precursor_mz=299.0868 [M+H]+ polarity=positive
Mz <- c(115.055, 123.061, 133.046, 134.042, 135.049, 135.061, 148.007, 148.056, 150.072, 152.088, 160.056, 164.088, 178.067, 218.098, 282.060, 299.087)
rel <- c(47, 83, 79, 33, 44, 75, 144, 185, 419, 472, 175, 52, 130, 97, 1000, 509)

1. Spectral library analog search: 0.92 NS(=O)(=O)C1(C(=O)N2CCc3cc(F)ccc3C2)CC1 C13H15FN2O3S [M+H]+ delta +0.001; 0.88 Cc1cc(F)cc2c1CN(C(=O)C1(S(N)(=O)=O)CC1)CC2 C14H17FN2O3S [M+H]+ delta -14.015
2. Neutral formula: C13H15FN2O3S
3. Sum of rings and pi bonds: 7
4. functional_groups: amide, sulfonamide, benzene ring, aryl fluoride
5. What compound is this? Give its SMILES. NS(=O)(=O)C1(C(=O)N2CCc3ccc(F)cc3C2)CC1
6. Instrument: Bruker timsTOF Pro 2
7. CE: stepped 20/40/60 eV
8. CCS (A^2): 163.9
